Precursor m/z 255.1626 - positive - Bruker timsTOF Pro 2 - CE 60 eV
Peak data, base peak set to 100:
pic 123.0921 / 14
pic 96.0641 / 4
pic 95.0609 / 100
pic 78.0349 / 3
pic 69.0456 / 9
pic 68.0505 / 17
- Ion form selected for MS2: [M+H]+
- Predicted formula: C12H19FN4O
- Putative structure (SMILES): CCn1cc(CCN2CC(F)CC2C(N)=O)cn1
